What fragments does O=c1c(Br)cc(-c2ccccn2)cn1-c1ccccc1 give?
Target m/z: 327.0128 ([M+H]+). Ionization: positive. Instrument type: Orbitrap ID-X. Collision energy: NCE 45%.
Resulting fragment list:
223.9707:100 104.0493:42 327.0128:36[C16H12BrN2O+] 247.0867:34[C16H11N2O+] 219.0919:30[C15H11N2+] 220.0997:13[C15H12N2+] 95.0490:9 248.0945:6[C16H12N2O+] 117.0572:5 145.0522:5 105.0446:4 218.0841:3[C15H10N2+]
